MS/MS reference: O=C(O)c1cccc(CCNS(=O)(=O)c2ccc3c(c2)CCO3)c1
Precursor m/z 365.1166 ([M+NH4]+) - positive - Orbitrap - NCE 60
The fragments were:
Masse 65.0383 Int. 55
Masse 79.0538 Int. 30
Masse 91.0539 Int. 731
Masse 103.0539 Int. 63
Masse 105.0695 Int. 102
Masse 107.0488 Int. 49
Masse 119.0489 Int. 149
Masse 120.0805 Int. 165
Masse 131.0489 Int. 112
Masse 135.0438 Int. 528
Masse 137.0594 Int. 426
Masse 145.0394 Int. 151
Masse 147.0550 Int. 999
Masse 148.0754 Int. 354
Masse 180.9954 Int. 26
Masse 183.0110 Int. 133
